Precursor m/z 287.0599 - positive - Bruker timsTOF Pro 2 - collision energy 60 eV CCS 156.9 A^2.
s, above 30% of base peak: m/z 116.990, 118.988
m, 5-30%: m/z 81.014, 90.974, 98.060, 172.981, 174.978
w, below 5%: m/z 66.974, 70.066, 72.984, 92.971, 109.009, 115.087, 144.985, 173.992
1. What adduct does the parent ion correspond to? [M+H]+
2. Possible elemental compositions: C12H12ClFN2O3 (+2.0 ppm), C8H14O11 (-3.5 ppm), C9H10N4O7 (-8.1 ppm), C10H12Cl2N6 (+9.0 ppm), C9H12F2O8 (+9.1 ppm); 47 CHNOPSFCl formulas within 10 ppm
3. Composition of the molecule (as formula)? C12H12ClFN2O3
4. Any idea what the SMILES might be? CN1CCC(NC(=O)c2cc(F)cc(Cl)c2O)C1=O
